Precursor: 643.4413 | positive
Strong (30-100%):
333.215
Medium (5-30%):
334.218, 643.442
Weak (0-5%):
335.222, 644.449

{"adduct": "[2M+Na]+", "neutral_mass": "310.2256", "formula": "C17H30N2O3", "instrument": "Bruker timsTOF Pro 2", "collision_energy": "stepped 20/40/60 eV", "ccs": "272.5"}
